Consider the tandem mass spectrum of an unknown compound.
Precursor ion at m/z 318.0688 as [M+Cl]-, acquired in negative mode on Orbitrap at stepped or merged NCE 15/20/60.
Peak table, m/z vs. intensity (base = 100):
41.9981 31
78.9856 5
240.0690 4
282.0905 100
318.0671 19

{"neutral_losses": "ClH (hydrogen chloride) to 282.0905", "formula": "C12H17N3O3S", "smiles": "CC(C)c1ccc(C(=O)N=C(N)N)cc1S(C)(=O)=O"}
